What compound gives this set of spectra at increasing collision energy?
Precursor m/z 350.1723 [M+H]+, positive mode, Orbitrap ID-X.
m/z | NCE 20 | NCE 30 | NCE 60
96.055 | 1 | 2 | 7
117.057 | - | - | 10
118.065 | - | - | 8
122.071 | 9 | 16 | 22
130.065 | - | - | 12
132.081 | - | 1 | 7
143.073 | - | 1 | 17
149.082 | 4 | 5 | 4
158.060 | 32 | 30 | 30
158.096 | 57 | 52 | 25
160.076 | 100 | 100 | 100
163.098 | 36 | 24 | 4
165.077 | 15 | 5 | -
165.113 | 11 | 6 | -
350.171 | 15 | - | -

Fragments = 165.113 C8H13N4+, 165.077 C7H9N4O+, 163.098 C8H11N4+, 122.071 C6H8N3+
Formula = C18H19N7O
Smiles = Cc1ccc(-n2cc(C(=O)N3CCN(c4ncccn4)CC3)nn2)cc1
